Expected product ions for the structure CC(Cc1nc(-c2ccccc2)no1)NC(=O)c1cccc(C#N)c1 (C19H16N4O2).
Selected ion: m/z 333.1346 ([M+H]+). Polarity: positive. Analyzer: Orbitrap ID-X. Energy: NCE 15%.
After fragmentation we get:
69.0334/0.31 "C4H5O+"; 130.0289/0.03 "C8H4NO+"; 147.0553/0.02 "C8H7N2O+"; 173.0710/0.21 "C10H9N2O+"; 187.0866/1.00 "C11H11N2O+"; 215.0817/0.20 "C12H11N2O2+"; 333.1344/0.10 "C19H17N4O2+"
